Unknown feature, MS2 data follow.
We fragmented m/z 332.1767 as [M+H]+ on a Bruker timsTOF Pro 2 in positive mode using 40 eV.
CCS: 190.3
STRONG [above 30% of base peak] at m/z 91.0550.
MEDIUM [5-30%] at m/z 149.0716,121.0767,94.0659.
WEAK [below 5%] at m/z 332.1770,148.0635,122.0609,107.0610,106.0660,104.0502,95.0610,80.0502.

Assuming [M+H]+, what neutral mass results? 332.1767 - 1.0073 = 331.1694 Da.
Mass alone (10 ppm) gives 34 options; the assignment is C21H21N3O, error +2.9 ppm, RDBE 13.
Here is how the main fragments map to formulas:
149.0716 C8H9N2O+, loss of C13H13N
121.0767 C7H9N2+, loss of C14H13NO
107.0610 C6H7N2+, loss of C15H15NO
94.0659 C6H8N+, loss of C15H14N2O
91.0550 C7H7+, loss of C14H15N3O; benzyl/tropylium
These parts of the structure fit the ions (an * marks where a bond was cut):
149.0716 *C(=O)C1CC1c1cnn(C)c1
121.0767 *C1CC1c1cnn(C)c1
94.0659 *N(*)c1ccccc1
91.0550 *Cc1ccccc1
Compound: Cn1cc(C2CC2C(=O)N(Cc2ccccc2)c2ccccc2)cn1; Formula: C21H21N3O
